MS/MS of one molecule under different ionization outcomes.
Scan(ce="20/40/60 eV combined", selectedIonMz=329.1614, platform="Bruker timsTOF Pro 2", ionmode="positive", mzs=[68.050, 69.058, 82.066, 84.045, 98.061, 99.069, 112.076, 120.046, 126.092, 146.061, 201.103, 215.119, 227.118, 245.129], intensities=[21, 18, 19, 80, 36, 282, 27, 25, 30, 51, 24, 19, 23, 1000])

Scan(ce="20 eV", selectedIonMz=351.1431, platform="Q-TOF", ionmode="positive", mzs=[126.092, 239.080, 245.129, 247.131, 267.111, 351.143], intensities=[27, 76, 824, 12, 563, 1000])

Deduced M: 328.1541 from 329.1614 as [M+H]+, 328.1539 from 351.1431 as [M+Na]+.
FORMULA	C17H20N4O3
FRAGMENTS	from the [M+H]+ precursor, 245.129 C14H17N2O2+, 146.061 C9H8NO+, 98.061 C5H8NO+, 84.045 C4H6NO+
NAME	2-{2-[(2R,3S)-2-methyl-3-(3-methyl-1,2,4-oxadiazol-5-yl)morpholin-4-yl]ethoxy}benzonitrile
SMILES	Cc1noc(C2C(C)OCCN2CCOc2ccccc2C#N)n1
